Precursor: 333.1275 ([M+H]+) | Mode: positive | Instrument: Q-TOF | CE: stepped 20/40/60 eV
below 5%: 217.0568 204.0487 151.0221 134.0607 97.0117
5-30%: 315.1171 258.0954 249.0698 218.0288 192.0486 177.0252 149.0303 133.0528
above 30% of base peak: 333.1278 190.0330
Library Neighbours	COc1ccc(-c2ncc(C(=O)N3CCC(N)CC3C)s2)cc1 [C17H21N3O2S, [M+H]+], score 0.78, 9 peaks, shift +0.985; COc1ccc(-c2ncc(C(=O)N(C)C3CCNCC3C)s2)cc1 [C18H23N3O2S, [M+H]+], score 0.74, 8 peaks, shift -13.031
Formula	C17H20N2O3S
Precursor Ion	C17H21N2O3S+
Fragments	315.1171 C17H19N2O2S+; 249.0698 C12H13N2O2S+; 218.0288 C11H8NO2S+; 192.0486 C10H10NOS+; 190.0330 C10H8NOS+; 177.0252 C9H7NOS+; 149.0303 C8H7NS+
Neutral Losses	H2O (water) to 315.1171
Smiles	COc1ccc(-c2ncc(C(=O)N(C)CC3(CO)CC3)s2)cc1
